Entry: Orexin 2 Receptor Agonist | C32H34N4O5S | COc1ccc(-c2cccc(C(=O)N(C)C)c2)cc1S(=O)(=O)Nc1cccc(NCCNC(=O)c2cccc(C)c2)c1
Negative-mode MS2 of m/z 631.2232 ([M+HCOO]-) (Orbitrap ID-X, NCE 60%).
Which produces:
# M/Z | I | annotation
358.1547 | 100 | 
422.1167 | 67 | C22H20N3O4S-
224.1070 | 32 | 
268.1443 | 32 | C16H18N3O-
107.0610 | 30 | C6H7N2-
134.0607 | 25 | C8H8NO-
255.0888 | 24 | 
160.0760 | 22 | C10H10NO-
239.0942 | 19 | 
240.1021 | 18 | 
436.1321 | 16 | C23H22N3O4S-
343.1306 | 14 | 
392.1050 | 13 | 
344.1387 | 12 | 
327.1372 | 12 | 
